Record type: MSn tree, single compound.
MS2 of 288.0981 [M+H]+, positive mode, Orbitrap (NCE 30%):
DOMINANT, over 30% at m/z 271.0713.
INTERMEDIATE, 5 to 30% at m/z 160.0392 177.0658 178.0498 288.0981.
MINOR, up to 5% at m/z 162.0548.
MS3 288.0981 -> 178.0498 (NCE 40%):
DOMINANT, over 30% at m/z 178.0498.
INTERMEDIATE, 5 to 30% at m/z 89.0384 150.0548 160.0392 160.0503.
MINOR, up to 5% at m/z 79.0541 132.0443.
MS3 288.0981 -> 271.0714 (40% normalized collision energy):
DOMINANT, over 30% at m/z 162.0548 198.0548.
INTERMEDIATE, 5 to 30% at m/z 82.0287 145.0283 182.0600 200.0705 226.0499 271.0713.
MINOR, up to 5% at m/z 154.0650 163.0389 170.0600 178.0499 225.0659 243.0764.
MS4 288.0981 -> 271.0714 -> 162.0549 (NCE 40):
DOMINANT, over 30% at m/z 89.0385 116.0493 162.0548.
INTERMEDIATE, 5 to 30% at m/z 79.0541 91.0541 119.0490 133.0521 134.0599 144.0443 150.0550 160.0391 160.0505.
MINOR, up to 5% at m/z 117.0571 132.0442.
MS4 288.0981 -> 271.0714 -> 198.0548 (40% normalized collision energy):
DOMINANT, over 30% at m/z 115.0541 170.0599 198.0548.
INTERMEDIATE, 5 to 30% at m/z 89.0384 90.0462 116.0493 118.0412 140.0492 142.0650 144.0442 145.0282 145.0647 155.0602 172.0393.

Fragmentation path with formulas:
C14H14N3O4+ -(H3N)-> C14H11N2O4+ -(C5H3NO2)-> C9H8NO2+
C14H14N3O4+ -(H3N)-> C14H11N2O4+ -(C2H3NO2)-> C12H8NO2+
formula	C14H13N3O4
smiles	NCc1cccc2c1C(=O)N(C1CCC(=O)NC1=O)C2=O
